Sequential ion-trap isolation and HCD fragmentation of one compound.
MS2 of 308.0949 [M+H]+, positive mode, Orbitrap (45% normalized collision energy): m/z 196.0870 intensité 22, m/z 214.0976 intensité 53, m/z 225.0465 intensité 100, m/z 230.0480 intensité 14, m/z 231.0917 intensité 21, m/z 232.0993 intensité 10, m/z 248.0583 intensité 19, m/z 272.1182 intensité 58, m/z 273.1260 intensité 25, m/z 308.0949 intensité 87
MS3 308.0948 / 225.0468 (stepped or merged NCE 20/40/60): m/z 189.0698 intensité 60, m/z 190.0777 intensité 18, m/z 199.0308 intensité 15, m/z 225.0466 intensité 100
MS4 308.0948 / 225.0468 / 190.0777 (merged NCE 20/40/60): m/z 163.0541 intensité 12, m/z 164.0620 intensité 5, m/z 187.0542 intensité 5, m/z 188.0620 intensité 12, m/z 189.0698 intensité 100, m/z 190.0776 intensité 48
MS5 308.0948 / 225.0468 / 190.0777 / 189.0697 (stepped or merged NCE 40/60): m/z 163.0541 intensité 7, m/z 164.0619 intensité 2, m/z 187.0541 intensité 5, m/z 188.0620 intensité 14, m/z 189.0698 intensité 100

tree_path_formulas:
C18H15ClN3+, minus C3H5N3 gives C15H10Cl+, minus Cl gives C15H10+, minus H gives C15H9+
Formula	C18H14ClN3
Smiles	Cc1nnc2n1-c1ccccc1C(c1ccc(Cl)cc1)=CC2
